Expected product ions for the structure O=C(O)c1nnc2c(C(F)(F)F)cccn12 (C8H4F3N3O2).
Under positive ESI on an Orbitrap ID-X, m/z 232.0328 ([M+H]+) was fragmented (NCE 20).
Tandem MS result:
[146.0349,0.02] = C7H4N3O+ / [168.0367,0.29] = C7H4F2N3+ / [188.0429,0.26] = C7H5F3N3+ / [232.0324,1.00] = C8H5F3N3O2+
